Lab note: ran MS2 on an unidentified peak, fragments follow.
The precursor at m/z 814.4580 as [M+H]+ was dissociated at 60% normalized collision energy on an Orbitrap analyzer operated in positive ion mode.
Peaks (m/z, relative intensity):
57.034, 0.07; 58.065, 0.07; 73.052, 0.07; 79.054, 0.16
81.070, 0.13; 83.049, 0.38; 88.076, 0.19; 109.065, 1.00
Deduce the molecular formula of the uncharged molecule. C41H67NO15. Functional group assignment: ester, lactone, aldehyde, alcohol, methoxy, tertiary amine. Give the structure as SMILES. CCC(=O)OC1CC(=O)OC(C)CC=CC=CC(O)C(C)CC(CC=O)C(OC2OC(C)C(OC3CC(C)(O)C(OC(=O)CC)C(C)O3)C(N(C)C)C2O)C1OC. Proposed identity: Midecamycin. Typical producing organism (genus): Streptomyces.
